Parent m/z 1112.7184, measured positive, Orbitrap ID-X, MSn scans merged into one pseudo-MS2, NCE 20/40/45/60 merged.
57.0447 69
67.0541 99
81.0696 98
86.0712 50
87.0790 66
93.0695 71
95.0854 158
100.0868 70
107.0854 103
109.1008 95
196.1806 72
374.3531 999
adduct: [M+H-H2O]+
neutral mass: 1129.7237
formula: C58H103N3O18
fragments: 196.1806 C11H22N3+; 100.0868 C4H10N3+; 87.0790 C3H9N3+; 86.0712 C3H8N3+; 57.0447 C2H5N2+
np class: Polyketides; Macrolides; Macrolide lactones
smiles: CN=C(N)NCCCCCC=C(C)CC(C)C1OC(=O)C(C)C(O)C=CC(C)C(O)CC(O)C(C)C(O)CCC(C)C(O)CC2(O)OC(CC(OC(=O)CC(=O)O)CC(O)CC(O)C(C)C(O)C(C)=CCCC1C)CC(O)C2O
name: Guanidylfungin A
reported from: Streptomyces hygroscopicus
